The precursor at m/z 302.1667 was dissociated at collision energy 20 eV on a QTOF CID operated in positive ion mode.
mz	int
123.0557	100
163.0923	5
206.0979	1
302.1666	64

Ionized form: [M+H]+. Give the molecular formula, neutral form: C17H20FN3O. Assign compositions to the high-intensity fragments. 163.0923 C11H12F+, 123.0557 C6H7N2O+. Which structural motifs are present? amide; benzene ring; pyrazole; aryl fluoride. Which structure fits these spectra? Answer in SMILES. Cc1nn(C)cc1C(=O)N1C(C)Cc2cc(F)ccc2C1C.
